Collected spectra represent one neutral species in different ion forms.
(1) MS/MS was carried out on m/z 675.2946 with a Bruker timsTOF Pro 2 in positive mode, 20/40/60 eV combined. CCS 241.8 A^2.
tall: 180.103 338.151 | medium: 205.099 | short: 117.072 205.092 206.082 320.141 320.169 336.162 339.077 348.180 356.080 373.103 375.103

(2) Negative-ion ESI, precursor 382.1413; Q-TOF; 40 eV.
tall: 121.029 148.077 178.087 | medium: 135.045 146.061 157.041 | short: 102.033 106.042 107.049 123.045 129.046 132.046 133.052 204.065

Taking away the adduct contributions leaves 337.1437 from 675.2946 as [2M+H]+; 337.1431 from 382.1413 as [M+HCOO]-.
Question: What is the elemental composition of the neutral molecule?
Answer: C19H19N3O3
Question: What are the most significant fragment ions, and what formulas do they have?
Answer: from the [M+HCOO]- precursor, 178.087 C10H12NO2-; 157.041 C9H5N2O-; 148.077 C9H10NO-; 135.045 C8H7O2-; 121.029 C7H5O2-
Question: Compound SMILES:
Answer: N#Cc1cccc(CNC(=O)N2CCOC(c3cccc(O)c3)C2)c1
